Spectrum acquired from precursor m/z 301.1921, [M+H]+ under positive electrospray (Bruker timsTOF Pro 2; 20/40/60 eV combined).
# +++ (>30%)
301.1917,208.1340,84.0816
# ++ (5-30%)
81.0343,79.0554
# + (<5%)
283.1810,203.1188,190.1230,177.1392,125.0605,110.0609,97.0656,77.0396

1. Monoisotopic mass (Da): 300.1838
2. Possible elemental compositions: C13H27F3N2S (+0.4 ppm), C17H29ClO2 (-2.6 ppm), C18H24N2O2 (+3.5 ppm); 19 CHNOPSFCl formulas within 10 ppm
3. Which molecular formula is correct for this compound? C18H24N2O2
4. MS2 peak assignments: 208.1340 C12H18NO2+, 84.0816 C5H10N+, 79.0554 C6H7+
5. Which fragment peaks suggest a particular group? 84.0816 = tetrahydropyridinium (piperidine type); 77.0396 = phenyl
6. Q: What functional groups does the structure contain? amide; aniline nitrogen; benzene ring; piperidine
7. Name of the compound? 1-{7-oxabicyclo[2.2.1]heptane-2-carbonyl}-N-phenylpiperidin-3-amine
8. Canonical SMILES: O=C(C1CC2CCC1O2)N1CCCC(Nc2ccccc2)C1
